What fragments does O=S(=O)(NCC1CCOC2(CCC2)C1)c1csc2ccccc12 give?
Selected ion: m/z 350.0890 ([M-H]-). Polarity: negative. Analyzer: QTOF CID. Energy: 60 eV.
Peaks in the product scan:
**TALL, 30-100%** 133.0114 [C8H5S-]
**MEDIUM, 5-30%** 64.9703 [HO2S-] 77.9656 [NO2S-] 135.0270 [C8H7S-] 147.0135 [C5H7O3S-] 211.9845 [C8H6NO2S2-]
**SHORT, 0-5%** 148.0210 152.1076 [C9H14NO-]
CCS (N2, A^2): 180.8
